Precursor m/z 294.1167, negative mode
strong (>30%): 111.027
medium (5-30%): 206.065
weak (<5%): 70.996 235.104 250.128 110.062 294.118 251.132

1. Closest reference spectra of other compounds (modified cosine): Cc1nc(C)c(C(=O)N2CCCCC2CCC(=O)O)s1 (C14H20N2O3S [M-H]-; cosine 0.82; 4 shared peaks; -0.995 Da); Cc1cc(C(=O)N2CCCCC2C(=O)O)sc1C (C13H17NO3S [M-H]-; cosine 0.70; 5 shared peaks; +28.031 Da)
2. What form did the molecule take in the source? [M-H]-
3. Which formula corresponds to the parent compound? C15H21NO3S
4. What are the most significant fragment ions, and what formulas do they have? 250.128 C14H20NOS-, 235.104 C13H17NOS-, 206.065 C11H12NOS-, 111.027 C6H7S-
5. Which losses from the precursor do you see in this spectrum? CO2 (carbon dioxide) to 250.128
6. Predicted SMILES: Cc1scc(C(=O)N2CCCC(CCC(=O)O)C2)c1C
7. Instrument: Bruker timsTOF Pro 2
8. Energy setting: 40 eV
9. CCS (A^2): 191.6
